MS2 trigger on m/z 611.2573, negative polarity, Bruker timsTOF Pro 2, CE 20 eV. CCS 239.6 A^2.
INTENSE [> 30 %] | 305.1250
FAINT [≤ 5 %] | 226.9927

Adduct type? [2M-H]-. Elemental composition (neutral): C14H18N4O4. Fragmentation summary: 305.1250 C14H17N4O4-.
